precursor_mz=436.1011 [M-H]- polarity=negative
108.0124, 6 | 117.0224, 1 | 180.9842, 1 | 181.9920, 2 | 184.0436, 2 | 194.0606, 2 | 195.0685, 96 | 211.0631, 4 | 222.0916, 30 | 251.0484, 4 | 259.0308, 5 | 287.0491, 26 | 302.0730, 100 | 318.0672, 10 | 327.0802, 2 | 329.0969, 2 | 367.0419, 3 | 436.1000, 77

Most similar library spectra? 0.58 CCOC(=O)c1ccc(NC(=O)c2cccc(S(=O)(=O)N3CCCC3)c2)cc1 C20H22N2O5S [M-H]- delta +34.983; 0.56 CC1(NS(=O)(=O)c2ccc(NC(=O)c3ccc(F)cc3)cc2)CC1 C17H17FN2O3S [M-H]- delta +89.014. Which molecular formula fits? C19H23N3O5S2. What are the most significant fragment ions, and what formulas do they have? 287.0491 C14H11N2O3S-; 251.0484 C11H11N2O3S-; 108.0124 C2H6NO2S-. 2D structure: CN(C)S(=O)(=O)c1cccc(C(=O)Nc2ccc(S(=O)(=O)N3CCCC3)cc2)c1. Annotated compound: 3-(dimethylsulfamoyl)-N-[4-(pyrrolidine-1-sulfonyl)phenyl]benzamide. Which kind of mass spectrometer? Bruker timsTOF Pro 2. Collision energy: 40 eV. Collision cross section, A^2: 209.2.
